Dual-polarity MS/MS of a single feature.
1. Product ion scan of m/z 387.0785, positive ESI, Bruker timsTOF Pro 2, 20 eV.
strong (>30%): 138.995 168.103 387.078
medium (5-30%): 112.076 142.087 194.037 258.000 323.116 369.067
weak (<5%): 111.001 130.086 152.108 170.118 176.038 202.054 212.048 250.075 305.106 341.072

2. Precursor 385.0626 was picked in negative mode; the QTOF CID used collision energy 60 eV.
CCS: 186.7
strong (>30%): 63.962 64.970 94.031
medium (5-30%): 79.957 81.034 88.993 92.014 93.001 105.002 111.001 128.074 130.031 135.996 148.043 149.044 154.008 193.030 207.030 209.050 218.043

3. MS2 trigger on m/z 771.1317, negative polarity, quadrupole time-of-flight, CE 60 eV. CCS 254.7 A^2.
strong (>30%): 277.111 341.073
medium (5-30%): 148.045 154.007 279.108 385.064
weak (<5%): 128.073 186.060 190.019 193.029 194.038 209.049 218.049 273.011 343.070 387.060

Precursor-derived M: 386.0712 from 387.0785 as [M+H]+; 386.0699 from 385.0626 as [M-H]-; 386.0695 from 771.1317 as [2M-H]-.
Formula	C16H19ClN2O5S
Fragments	from the [M+H]+ precursor, 369.067 C16H18ClN2O4S+, 258.000 C10H9ClNO3S+, 194.037 C10H9ClNO+, 138.995 C7H4ClO+, 112.076 C6H10NO+
Smiles	O=C(O)C1CCCN(S(=O)(=O)C2CN(C(=O)c3cccc(Cl)c3)C2)C1
